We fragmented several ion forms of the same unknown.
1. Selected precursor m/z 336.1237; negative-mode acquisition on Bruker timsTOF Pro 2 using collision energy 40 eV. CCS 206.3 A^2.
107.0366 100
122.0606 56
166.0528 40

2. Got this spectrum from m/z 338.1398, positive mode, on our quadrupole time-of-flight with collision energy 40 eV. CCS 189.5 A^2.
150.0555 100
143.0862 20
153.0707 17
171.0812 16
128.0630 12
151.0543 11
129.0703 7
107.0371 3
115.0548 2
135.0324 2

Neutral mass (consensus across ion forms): 337.1310 from 336.1237 as [M-H]-, 337.1325 from 338.1398 as [M+H]+
FORMULA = C20H19NO4
FRAGMENTS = from the [M-H]- precursor, 166.0528 C8H8NO3-, 122.0606 C7H8NO-
SMILES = COc1cc(NC(=O)C2CC23CCc2ccccc23)ccc1C(=O)O
